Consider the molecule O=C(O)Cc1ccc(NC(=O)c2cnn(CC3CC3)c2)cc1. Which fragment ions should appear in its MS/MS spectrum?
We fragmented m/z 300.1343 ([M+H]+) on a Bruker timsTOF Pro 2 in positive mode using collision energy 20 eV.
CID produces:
95.0240 7
106.0647 2
123.0920 4
149.0714 41
160.1124 3
190.0501 3
200.0819 6
206.1182 3
246.0880 46
254.1284 6
300.1344 100
Collision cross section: 168.7
